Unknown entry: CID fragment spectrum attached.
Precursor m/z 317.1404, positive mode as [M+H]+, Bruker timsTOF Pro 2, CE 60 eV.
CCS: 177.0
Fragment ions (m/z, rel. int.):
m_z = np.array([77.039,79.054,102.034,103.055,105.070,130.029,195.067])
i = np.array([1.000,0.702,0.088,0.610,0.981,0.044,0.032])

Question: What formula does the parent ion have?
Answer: C19H17N4O+
Question: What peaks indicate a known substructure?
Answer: 77.039 = phenyl
Question: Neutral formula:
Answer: C19H16N4O
Question: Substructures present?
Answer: amide, nitrile, benzene ring, pyrazole
Question: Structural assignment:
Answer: c1ccc(C#N)cc1C(=O)Nc1ccnn1CCc1ccccc1
Question: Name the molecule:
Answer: 3-cyano-N-[1-(2-phenylethyl)-1H-pyrazol-5-yl]benzamide
